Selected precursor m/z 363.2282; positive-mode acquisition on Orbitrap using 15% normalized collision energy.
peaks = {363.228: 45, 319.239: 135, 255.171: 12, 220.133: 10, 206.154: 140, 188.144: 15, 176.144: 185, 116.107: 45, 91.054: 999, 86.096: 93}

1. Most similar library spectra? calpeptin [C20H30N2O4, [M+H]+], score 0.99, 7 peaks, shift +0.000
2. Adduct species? [M+H]+
3. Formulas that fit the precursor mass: C20H36ClFS (-0.3 ppm), C20H30N2O4 (+1.0 ppm), C18H32F2N2OS (+1.6 ppm), C18H35O5P (-3.6 ppm); 16 CHNOPSFCl formulas within 5 ppm
4. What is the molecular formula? C20H30N2O4
5. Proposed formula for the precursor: C20H31N2O4+
6. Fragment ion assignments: 319.239 C19H31N2O2+, 206.154 C13H20NO+, 176.144 C12H18N+, 91.054 C7H7+, 86.096 C5H12N+
7. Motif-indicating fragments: 91.054 = benzyl/tropylium; 86.096 = leucine/isoleucine immonium
8. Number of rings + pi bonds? 7
9. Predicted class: Organic acids and derivatives > Carboxylic acids and derivatives > Amino acids, peptides, and analogues
10. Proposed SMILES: c1ccc(COC(=O)NC(C(=O)NC(C=O)CC(C)C)C(C)CC)cc1
11. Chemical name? Z-Ile-Leu-aldehyde
